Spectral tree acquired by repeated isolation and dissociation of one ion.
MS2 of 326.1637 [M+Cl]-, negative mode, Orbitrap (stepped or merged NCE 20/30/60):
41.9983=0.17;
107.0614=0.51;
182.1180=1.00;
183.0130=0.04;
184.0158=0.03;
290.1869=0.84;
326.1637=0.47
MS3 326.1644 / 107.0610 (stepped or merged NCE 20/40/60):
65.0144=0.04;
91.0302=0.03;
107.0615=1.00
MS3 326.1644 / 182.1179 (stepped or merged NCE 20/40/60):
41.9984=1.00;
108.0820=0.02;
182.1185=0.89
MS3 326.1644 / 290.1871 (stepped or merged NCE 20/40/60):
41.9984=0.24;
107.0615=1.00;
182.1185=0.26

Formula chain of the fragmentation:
C16H25ClN3O2-, minus C10H18ClNO2 gives C6H7N2-
C16H25ClN3O2-, minus C6H9ClN2 gives C10H16NO2-
C16H25ClN3O2-, minus ClH gives C16H24N3O2-
1. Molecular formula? C16H25N3O2
2. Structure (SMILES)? Cc1cnccc1NC(=O)NC(C)(CO)C1CCCCC1
